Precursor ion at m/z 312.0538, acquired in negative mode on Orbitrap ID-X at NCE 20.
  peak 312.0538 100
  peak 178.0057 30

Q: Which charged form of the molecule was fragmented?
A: [M-H]-
Q: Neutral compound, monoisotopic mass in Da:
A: 313.0618
Q: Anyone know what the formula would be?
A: C16H12ClN3O2
Q: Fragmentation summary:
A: 178.0057 C9H5ClNO-
Q: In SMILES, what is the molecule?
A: Cc1cccnc1NC(=O)c1c[nH]c2c(Cl)cccc2c1=O
